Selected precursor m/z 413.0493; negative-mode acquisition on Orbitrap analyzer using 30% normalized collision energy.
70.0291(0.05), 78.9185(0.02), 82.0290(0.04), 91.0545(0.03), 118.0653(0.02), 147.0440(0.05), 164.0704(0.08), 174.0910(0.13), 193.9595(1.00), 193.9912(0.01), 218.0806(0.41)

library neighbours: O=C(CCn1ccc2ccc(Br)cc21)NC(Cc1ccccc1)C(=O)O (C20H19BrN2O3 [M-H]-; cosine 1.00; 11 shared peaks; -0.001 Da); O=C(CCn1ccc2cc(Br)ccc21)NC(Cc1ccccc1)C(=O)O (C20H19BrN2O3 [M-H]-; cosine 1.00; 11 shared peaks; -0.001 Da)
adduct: [M-H]-
neutral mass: 414.0579
formula: C20H19BrN2O3
fragments: 218.0806 C12H12NO3-, 193.9595 C8H5BrN-, 174.0910 C11H12NO-
smiles: O=C(CCn1ccc2c(Br)cccc21)NC(Cc1ccccc1)C(=O)O
